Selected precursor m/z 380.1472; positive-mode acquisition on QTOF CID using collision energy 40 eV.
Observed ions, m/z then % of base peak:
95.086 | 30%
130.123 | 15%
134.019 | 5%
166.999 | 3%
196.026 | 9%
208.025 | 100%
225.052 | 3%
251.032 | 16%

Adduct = [M+H]+
Formula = C18H25N3O2S2
Fragments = 251.032 C11H11N2OS2+, 208.025 C10H10NS2+, 196.026 C9H10NS2+, 130.123 C7H16NO+, 95.086 C7H11+
Groups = alcohol; urea; thiophene; thiazole
Smiles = Cc1nc(-c2ccc(CCNC(=O)NC3CCCCC3CO)s2)cs1
